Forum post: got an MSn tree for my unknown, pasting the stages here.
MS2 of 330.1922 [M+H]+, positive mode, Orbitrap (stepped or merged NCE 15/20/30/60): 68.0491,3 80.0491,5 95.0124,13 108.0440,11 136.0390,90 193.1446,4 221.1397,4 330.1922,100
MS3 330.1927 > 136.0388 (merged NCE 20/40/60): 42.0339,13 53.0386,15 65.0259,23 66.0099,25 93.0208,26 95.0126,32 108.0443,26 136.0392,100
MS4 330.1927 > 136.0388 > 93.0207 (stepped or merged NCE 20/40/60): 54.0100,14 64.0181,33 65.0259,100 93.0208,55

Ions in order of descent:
C17H24N5O2+ -(C10H18N4)-> C7H6NO2+ -(C2H3O)-> C5H3NO+
Formula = C17H23N5O2
Smiles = c1nc(OC)ccc1C(=O)N1CCC(c2nncn2CCC)CC1
Name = 2-METHOXY-5-[4-(4-PROPYL-4H-1,2,4-TRIAZOL-3-YL)PIPERIDINE-1-CARBONYL]PYRIDINE
